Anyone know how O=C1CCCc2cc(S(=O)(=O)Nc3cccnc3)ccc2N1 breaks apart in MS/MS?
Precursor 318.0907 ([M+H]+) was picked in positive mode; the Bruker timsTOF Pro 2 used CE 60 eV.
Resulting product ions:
# m/z|relative abundance
67.042|0.72
93.045|0.28
94.053|1.00
117.058|0.03
132.081|0.03
Ion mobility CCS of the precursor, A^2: 182.4
